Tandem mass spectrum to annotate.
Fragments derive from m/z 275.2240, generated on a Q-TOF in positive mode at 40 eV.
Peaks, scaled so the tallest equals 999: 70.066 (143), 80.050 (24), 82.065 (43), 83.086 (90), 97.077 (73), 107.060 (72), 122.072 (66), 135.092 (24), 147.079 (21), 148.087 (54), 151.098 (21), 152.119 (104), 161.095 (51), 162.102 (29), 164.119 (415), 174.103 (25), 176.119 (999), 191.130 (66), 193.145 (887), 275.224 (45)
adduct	[M+H]+
formula	C16H26N4
smiles	Cc1cc(CNC2CCCCC2)nc(N2CCCC2)n1
